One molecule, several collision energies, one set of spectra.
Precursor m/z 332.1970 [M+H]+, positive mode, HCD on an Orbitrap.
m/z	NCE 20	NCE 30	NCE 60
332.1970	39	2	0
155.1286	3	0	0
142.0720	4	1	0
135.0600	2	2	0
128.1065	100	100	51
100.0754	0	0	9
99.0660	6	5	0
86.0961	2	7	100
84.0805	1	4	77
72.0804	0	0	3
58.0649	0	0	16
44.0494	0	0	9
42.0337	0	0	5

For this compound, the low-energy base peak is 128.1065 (C7H14NO+) and the high-energy base peak is 86.0961 (C5H12N+).
Determine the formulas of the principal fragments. 128.1065 C7H14NO+, 86.0961 C5H12N+, 84.0805 C5H10N+, 58.0649 C3H8N+. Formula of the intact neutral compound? C18H25N3O3. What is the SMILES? CC1CN(CC(=O)Nc2ccccc2N2CCCC2=O)CCCO1.
